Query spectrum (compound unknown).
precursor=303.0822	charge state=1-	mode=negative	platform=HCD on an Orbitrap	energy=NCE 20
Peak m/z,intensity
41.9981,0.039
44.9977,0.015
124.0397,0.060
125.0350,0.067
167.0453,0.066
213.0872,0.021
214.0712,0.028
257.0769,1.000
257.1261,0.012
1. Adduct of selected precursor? [M+HCOO]-
2. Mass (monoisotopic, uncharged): 258.0852
3. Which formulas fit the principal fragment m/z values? 257.0769 C10H13N2O6-, 167.0453 C7H7N2O3-, 125.0350 C5H5N2O2-, 124.0397 C6H6NO2-, 41.9981 CNO-
4. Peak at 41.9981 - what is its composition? CNO-
5. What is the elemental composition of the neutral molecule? C10H14N2O6
6. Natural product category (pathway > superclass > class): Carbohydrates / Nucleosides / Pyrimidine nucleos(t)ides
7. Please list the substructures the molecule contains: alcohol, pyrimidine
8. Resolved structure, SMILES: Cc1cn(C2OC(CO)C(O)C2O)c(=O)[nH]c1=O
9. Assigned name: 5-Methyluridine
10. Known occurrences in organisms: Ctenodiscus crispatus
